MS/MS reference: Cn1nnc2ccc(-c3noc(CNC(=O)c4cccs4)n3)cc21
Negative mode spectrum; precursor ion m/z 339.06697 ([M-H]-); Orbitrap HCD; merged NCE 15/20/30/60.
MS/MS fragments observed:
moderate: 82.99551 [C4H3S-] 126.00117 138.00116 153.99594
major: 41.99800 [CNO-] 97.00367 181.00677 339.06600 [C15H11N6O2S-]
